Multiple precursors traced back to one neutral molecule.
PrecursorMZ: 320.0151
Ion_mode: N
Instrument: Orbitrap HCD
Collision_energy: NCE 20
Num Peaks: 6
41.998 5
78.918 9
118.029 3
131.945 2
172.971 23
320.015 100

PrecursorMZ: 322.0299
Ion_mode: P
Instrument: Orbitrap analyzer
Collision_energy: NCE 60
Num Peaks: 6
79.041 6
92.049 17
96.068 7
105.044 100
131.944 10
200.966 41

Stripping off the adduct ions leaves 321.0224 from 320.0151 as [M-H]-; 321.0226 from 322.0299 as [M+H]+.
formula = C12H12BrN5O
fragments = from the [M-H]- precursor, 172.971 C5H6BrN2-, 78.918 Br-, 41.998 CNO-
smiles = Cc1nn(C)c(C(=O)NN=Cc2cccnc2)c1Br
